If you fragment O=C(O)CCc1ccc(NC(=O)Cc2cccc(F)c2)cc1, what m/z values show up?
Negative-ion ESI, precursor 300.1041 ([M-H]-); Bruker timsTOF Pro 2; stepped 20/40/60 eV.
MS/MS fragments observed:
# + 0-5%
92.050 [C6H6N-],115.019 [C8H3O-]
# ++ 5-30%
109.045 [C7H6F-],228.082
# +++ 30-100%
135.025 [C8H4FO-],164.072 [C9H10NO2-],190.051 [C10H8NO3-],300.104 [C17H15FNO3-]
Collision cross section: 184.0
